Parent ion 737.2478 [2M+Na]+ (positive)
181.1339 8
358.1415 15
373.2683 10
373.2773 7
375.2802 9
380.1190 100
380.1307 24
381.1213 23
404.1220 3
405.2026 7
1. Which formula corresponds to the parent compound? C16H18F3N3O3
2. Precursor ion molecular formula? C32H36F6N6NaO6+
3. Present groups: amide; benzene ring; imidazole; trifluoromethyl
4. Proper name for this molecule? N-methyl-2-oxo-N-[(oxolan-2-yl)methyl]-1-(2,2,2-trifluoroethyl)-2,3-dihydro-1H-1,3-benzodiazole-5-carboxamide
5. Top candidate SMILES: c1(=O)[nH]c2cc(C(=O)N(C)CC3CCCO3)ccc2n1CC(F)(F)F
6. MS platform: Bruker timsTOF Pro 2
7. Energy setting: 20 eV
8. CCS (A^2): 256.6
